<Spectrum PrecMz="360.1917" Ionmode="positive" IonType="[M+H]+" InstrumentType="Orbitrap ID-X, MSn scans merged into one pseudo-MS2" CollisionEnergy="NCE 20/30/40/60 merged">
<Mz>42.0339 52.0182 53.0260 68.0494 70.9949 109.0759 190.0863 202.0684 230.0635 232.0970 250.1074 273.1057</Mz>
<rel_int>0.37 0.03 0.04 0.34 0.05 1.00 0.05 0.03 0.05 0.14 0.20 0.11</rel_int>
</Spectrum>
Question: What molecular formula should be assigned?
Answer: C19H25N3O4
Question: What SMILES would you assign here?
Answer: COc1cc2c(cc1OC)C(CC(=O)O)N(Cc1cn(C)nc1C)CC2
